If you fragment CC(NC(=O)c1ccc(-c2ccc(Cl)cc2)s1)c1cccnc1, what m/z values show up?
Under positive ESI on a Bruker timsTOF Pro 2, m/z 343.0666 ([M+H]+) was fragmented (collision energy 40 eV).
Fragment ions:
strong (>30%): 220.983
medium (5-30%): 106.066 149.016
weak (<5%): 107.064 121.077 192.988 310.033 343.067
CCS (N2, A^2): 192.5
